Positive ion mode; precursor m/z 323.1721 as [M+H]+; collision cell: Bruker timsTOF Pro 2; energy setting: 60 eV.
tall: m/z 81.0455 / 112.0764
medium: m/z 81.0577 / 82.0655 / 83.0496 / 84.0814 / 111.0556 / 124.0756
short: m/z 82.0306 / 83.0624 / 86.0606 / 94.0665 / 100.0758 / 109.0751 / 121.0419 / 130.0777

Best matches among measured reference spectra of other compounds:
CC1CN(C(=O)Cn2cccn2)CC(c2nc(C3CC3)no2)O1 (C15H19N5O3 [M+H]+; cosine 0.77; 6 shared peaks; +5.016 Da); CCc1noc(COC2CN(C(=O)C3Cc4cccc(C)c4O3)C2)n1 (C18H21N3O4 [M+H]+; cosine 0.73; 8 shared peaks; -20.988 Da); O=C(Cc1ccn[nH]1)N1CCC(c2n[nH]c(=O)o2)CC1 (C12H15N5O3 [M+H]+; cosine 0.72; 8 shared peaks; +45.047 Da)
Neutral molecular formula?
C15H22N4O4
Interpreted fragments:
112.0764 C6H10NO+; 84.0814 C5H10N+; 81.0455 C4H5N2+
Functional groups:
amide; lactam
So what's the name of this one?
5-{3-[(3-ethyl-1,2,4-oxadiazol-5-yl)methoxy]azetidine-1-carbonyl}-5-methylpiperidin-2-one
Proposed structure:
CCc1noc(COC2CN(C(=O)C3(C)CCC(=O)NC3)C2)n1
